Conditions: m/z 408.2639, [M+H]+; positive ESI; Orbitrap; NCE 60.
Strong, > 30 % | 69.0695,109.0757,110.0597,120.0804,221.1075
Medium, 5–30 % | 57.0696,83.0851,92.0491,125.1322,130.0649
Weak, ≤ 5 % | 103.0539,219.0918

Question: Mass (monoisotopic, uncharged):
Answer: 407.2573
Question: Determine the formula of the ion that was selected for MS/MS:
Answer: C25H34N3O2+
Question: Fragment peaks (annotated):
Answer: 221.1075 C15H13N2+, 120.0804 C8H10N+, 110.0597 C6H8NO+, 109.0757 C6H9N2+, 69.0695 C5H9+
Question: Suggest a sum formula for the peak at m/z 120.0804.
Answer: C8H10N+
Question: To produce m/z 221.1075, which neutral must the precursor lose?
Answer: C10H21NO2
Question: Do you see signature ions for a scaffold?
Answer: 120.0804 = phenylalanine immonium, 57.0696 = butyl cation
Question: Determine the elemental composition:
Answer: C25H33N3O2
Question: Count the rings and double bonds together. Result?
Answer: 11
Question: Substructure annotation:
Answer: amide, benzene ring, pyridine
Question: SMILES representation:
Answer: c1ccc(CNC(=O)C(Cc2ccccc2)NC(=O)C2CCC(C(C)C)CC2)nc1
